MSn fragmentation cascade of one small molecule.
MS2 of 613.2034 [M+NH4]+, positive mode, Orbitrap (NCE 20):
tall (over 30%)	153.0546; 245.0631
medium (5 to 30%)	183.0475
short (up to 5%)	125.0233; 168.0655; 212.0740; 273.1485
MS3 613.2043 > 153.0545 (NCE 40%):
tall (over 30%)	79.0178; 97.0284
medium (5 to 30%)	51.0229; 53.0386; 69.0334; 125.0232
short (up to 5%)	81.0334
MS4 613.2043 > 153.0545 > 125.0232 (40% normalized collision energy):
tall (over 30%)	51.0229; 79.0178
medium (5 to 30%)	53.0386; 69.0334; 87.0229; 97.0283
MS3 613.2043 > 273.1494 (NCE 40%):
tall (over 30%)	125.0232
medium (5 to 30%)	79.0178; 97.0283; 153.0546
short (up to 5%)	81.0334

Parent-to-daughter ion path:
C31H37N2O7S2+ -(C23H28N2O4S2)-> C8H9O3+ -(C2H4)-> C6H5O3+
Which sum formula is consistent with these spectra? C31H33NO7S2. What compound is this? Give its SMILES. CCOC(=O)c1ccc(CN(Cc2ccc(-c3cccc(S(C)(=O)=O)c3)cc2)S(=O)(=O)c2c(C)cc(C)cc2C)o1.
